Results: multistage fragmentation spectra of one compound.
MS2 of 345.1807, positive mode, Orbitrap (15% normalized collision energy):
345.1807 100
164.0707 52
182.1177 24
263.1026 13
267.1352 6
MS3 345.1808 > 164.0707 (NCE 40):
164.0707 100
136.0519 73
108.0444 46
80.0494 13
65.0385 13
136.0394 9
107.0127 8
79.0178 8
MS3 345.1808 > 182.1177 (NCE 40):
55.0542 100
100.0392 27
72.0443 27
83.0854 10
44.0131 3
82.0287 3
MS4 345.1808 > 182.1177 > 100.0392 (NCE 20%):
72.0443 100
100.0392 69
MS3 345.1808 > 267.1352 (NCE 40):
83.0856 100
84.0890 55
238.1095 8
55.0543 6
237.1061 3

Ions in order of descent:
C19H25N2O4+ -(C10H15NO2)-> C9H10NO2+
C19H25N2O4+ -(C9H9NO2)-> C10H16NO2+ -(C6H10)-> C4H6NO2+
Question: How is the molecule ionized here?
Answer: [M+H]+
Question: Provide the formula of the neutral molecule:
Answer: C19H24N2O4
Question: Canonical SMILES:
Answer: CC(NC(=O)C1CC(=O)N(c2ccc3c(c2)OCCO3)C1)C1CCC1
